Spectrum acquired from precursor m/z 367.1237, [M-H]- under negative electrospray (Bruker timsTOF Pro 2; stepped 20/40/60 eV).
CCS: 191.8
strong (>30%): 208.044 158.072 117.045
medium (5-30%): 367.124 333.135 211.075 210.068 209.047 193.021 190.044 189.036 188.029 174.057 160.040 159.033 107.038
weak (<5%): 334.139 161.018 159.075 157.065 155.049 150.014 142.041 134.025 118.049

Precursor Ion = C19H19N4O2S-
Formula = C19H20N4O2S
Groups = amide, methoxy, aniline nitrogen, thioether, benzene ring, pyrimidine
Smiles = CC(SCc1nc(N)c2ccccc2n1)C(=O)Nc1ccc(OC)cc1
Name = 2-{[(4-aminoquinazolin-2-yl)methyl]sulfanyl}-N-(4-methoxyphenyl)propanamide
